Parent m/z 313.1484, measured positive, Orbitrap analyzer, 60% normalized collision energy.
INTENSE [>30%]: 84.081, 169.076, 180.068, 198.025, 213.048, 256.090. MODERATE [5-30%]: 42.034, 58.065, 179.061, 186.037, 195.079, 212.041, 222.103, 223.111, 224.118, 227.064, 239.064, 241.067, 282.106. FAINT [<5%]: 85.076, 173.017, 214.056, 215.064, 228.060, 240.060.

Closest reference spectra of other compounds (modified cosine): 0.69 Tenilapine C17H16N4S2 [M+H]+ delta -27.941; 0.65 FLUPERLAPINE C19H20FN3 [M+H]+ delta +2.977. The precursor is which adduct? [M+H]+. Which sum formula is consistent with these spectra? C17H20N4S. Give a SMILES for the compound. Cc1cc2c(s1)Nc1ccccc1N=C2N1CCN(C)CC1. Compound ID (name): olanzapine.
